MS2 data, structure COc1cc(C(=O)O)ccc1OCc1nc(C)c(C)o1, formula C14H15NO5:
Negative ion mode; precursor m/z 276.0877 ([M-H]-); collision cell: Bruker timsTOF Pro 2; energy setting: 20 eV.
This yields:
Abundant (> 30 %) at m/z 122.038 [C7H6O2-], 166.026 [C8H6O4-].
Less abundant (5–30 %) at m/z 107.016.
